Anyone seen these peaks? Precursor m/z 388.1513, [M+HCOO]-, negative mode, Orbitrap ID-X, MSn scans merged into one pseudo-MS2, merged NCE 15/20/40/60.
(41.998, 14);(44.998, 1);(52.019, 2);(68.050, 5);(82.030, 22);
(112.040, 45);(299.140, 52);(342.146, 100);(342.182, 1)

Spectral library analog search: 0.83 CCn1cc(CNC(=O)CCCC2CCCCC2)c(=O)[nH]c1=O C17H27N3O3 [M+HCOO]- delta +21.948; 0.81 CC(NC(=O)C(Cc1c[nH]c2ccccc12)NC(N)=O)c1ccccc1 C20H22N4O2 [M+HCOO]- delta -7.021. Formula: C18H21N3O4. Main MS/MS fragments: 342.146 C18H20N3O4-, 41.998 CNO-. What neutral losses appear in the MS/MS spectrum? CH2O2 (formic acid from the adduct) to 342.146. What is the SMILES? O=C(NCc1cn(CCO)c(=O)[nH]c1=O)c1ccc2c(c1)CCCC2.
